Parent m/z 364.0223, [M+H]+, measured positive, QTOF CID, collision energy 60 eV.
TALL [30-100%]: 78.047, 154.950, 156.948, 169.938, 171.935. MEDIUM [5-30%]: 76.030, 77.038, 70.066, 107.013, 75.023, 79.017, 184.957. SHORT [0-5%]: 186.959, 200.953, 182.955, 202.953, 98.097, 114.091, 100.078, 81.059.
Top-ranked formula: C13H18BrNO4S
Report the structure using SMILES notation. COc1ccc(S(=O)(=O)N2CC(C)OC(C)C2)cc1Br
